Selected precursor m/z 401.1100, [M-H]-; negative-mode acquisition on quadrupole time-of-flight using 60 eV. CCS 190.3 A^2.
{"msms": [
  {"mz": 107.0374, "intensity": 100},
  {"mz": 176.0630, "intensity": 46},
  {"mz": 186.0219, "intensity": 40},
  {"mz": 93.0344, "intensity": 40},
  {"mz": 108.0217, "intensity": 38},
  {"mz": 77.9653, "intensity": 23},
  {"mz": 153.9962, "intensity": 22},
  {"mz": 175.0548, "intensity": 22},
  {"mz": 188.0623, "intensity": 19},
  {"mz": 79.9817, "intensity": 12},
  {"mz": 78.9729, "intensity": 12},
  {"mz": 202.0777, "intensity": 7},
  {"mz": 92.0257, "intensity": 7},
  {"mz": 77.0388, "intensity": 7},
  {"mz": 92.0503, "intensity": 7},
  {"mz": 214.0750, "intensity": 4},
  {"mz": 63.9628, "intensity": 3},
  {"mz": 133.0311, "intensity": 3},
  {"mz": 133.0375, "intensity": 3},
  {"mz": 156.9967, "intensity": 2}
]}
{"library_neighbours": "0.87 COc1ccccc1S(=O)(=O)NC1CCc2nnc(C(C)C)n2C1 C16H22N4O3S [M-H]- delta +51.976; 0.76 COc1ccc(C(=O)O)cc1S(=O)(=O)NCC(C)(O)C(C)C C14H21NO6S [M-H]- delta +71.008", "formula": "C19H19FN4O3S", "fragments": "186.0219 C7H8NO3S-; 176.0630 C9H7FN3-; 93.0344 C6H5O-", "smiles": "COc1ccccc1S(=O)(=O)NC1CCc2nnc(-c3ccc(F)cc3)n2C1"}
